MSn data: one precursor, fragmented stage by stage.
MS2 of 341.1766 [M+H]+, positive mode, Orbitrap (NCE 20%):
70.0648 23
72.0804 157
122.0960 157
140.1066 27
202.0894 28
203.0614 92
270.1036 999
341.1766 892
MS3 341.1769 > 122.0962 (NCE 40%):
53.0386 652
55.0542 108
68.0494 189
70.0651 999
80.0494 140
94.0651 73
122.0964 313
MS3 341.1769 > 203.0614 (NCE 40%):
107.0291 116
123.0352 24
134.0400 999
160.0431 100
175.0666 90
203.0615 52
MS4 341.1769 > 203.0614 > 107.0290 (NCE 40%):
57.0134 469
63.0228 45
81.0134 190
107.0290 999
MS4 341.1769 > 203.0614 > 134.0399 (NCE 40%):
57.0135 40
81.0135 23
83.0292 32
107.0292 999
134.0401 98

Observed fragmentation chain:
C19H22FN4O+ -(C11H10FN3O)-> C8H12N+
C19H22FN4O+ -(C8H14N2)-> C11H8FN2O+
Molecular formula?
C19H21FN4O
Connectivity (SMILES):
Cn1nc(-c2ccc(F)cc2)cc1C(=O)NCC#CCN1CCCC1
